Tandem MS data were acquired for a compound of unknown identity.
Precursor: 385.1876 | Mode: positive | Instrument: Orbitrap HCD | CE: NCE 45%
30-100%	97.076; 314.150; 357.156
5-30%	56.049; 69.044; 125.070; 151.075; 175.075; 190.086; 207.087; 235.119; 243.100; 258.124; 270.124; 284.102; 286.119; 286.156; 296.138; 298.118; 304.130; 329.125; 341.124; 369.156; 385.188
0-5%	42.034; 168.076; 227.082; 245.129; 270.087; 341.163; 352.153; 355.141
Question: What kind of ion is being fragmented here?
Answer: [M+H]+
Question: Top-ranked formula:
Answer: C20H24N4O4
Question: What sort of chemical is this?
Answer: Imidazopyrimidines / Purines and purine derivatives
Question: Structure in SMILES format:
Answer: CCn1c(=O)c2c(nc(C=Cc3ccc(OC)c(OC)c3)n2C)n(CC)c1=O
Question: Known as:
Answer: Istradefylline
